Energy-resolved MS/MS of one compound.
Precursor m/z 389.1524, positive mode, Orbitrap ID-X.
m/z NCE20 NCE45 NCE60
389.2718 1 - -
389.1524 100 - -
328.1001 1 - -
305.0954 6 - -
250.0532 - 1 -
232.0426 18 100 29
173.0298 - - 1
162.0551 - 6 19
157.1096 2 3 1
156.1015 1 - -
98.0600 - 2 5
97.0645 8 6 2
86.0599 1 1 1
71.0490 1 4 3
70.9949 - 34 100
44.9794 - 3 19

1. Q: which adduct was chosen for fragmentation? [M+H]+
2. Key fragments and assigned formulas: 232.0426 C12H10NO2S+
3. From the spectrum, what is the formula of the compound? C20H24N2O4S
4. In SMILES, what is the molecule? COC(=O)c1ccc(-c2nc(CN3CCOC(C4CCCO4)C3)cs2)cc1
